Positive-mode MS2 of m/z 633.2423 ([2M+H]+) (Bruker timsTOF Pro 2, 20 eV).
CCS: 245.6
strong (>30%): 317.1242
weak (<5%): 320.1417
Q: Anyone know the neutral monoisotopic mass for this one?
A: 316.1172
Q: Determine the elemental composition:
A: C15H16N4O4
Q: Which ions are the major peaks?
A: 317.1242 C15H17N4O4+
